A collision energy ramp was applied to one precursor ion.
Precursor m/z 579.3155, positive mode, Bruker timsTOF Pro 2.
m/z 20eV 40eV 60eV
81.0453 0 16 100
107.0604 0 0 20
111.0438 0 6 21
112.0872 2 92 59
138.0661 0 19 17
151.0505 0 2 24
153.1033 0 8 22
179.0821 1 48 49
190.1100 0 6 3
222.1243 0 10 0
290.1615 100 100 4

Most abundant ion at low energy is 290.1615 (C14H20N5O2+); at high energy it is 81.0453 (C4H5N2+).
{"adduct": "[2M+H]+", "fragments": "290.1615 C14H20N5O2+, 179.0821 C9H11N2O2+, 153.1033 C8H13N2O+, 151.0505 C7H7N2O2+, 138.0661 C6H8N3O+, 112.0872 C5H10N3+, 111.0438 C6H7O2+, 107.0604 C6H7N2+", "formula": "C14H19N5O2", "smiles": "CN(Cc1cc[nH]n1)C(=O)C1CCCOC1c1cn[nH]c1", "name": "(2R,3R)-N-methyl-N-[(1H-pyrazol-3-yl)methyl]-2-(1H-pyrazol-4-yl)oxane-3-carboxamide"}
